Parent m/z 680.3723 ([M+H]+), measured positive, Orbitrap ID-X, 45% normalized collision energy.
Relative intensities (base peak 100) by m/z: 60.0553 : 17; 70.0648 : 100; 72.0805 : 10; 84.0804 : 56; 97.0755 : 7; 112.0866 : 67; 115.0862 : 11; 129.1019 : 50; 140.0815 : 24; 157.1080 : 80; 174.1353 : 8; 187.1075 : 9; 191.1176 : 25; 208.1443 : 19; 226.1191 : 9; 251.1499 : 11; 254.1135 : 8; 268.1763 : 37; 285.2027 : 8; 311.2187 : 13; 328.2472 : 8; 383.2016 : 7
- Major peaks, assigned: 268.1763 C12H22N5O2+; 208.1443 C11H18N3O+; 157.1080 C6H13N4O+; 140.0815 C6H10N3O+; 129.1019 C6H13N2O+; 112.0866 C5H10N3+; 84.0804 C5H10N+; 70.0648 C4H8N+
- If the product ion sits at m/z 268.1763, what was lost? C18H28N4O7
- Which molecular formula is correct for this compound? C30H49N9O9
- Can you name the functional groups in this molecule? carboxylic acid, amide, phenol, primary amine, guanidine, benzene ring
- SMILES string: CC(C)C(NC(=O)C(CC(=O)O)NC(=O)C(CCCCN)NC(=O)C(N)CCCN=C(N)N)C(=O)NC(Cc1ccc(O)cc1)C(=O)O
- Which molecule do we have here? Thymopentin
